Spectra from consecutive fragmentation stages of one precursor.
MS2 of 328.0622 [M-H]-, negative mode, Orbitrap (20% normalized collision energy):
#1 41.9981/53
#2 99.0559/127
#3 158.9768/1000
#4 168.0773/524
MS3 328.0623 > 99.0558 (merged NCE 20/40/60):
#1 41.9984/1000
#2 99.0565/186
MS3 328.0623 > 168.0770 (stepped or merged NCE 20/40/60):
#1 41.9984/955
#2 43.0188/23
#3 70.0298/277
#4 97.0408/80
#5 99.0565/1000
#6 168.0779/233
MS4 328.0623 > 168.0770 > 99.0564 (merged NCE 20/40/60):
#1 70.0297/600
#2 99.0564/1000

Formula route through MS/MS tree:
C14H16Cl2N3O2- -(C10H9Cl2NO)-> C4H7N2O-
C14H16Cl2N3O2- -(C7H6Cl2)-> C7H10N3O2- -(C3H3NO)-> C4H7N2O-
{"formula": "C14H17Cl2N3O2", "smiles": "CC(Cc1ccc(Cl)cc1Cl)NC(=O)N1CCNC(=O)C1"}
